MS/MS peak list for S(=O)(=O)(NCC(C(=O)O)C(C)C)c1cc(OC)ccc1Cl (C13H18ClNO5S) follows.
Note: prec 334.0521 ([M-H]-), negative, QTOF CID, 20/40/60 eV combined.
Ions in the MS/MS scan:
77.966 16 = NO2S- / 105.023 6 / 121.017 4 / 140.999 14 / 156.023 12 / 168.984 4 / 204.961 5 / 219.984 100 = C7H7ClNO3S- / 334.053 19 = C13H17ClNO5S-
Ion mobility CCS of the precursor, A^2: 169.4
